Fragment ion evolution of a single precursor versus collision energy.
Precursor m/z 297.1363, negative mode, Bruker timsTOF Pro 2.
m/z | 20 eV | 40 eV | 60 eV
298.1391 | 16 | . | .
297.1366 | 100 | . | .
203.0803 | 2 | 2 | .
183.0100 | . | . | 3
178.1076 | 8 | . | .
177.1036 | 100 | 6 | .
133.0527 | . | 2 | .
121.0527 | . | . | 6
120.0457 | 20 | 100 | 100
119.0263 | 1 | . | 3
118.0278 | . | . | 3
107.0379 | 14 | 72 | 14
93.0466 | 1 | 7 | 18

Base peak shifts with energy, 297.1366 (C16H17N4O2-) first, then 120.0457 (C7H6NO-) at the top of the ramp.
ADDUCT: [M-H]-
FRAGMENTS: 177.1036 C10H13N2O-; 120.0457 C7H6NO-; 93.0466 C5H5N2-
FORMULA: C16H18N4O2
SMILES: O=C(Nc1ccncc1)N1CCN(c2ccc(O)cc2)CC1
NAME: 4-(4-hydroxyphenyl)-N-(pyridin-4-yl)piperazine-1-carboxamide
